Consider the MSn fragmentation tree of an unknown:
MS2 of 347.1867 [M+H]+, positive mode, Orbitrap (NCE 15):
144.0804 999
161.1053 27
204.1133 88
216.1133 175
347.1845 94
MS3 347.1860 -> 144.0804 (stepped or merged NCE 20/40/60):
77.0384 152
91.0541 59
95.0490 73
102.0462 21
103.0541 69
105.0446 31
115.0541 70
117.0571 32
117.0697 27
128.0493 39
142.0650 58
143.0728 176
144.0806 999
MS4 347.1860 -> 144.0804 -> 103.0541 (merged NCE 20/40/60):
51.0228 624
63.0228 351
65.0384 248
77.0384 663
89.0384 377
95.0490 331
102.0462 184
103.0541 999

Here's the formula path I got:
C21H23N4O+ -(C11H13N3O)-> C10H10N+ -(C2H3N)-> C8H7+
{"formula": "C21H22N4O", "smiles": "CCn1cc(NC(=O)NCc2ccc3[nH]c(C)cc3c2)c2ccccc21"}
